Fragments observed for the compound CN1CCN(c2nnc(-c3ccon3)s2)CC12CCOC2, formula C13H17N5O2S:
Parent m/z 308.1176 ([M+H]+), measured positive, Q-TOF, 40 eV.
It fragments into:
m/z	RelativeIntensity	label
83.0501	0.75	C5H7O+
86.0064	0.05
94.0661	0.05	C6H8N+
109.0768	0.07	C6H9N2+
111.0922	0.05	C6H11N2+
123.0922	0.05	C7H11N2+
141.1026	0.14	C7H13N2O+
151.9921	0.10	C5H2N3OS+
155.0644	0.05
181.0188	0.13	C6H5N4OS+
183.0593	0.13
195.0343	1.00	C7H7N4OS+
251.0606	0.09	C10H11N4O2S+
262.0763	0.09	C11H12N5OS+
277.0761	0.26	C12H13N4O2S+
308.1183	0.05	C13H18N5O2S+
